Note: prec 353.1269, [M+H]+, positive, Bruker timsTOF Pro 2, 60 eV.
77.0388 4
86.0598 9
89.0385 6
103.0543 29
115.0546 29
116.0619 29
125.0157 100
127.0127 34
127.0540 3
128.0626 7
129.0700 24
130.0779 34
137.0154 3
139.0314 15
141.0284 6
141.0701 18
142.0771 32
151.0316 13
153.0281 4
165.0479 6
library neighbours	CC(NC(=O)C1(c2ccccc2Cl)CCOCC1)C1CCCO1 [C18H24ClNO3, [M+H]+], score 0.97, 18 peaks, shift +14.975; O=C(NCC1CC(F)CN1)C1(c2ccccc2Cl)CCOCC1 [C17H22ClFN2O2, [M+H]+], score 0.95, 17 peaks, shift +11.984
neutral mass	352.1190
candidate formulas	C12H24ClF3N2O2S (-0.8 ppm), C17H21ClN2O4 (+1.8 ppm), C19H12N8 (+3.2 ppm), C11H16N10O2S (+5.1 ppm); 90 CHNOPSFCl formulas within 10 ppm
formula	C17H21ClN2O4
smiles	NC(=O)C1CN(C(=O)C2(c3ccccc3Cl)CCOCC2)CCO1
name	4-[4-(2-chlorophenyl)oxane-4-carbonyl]morpholine-2-carboxamide
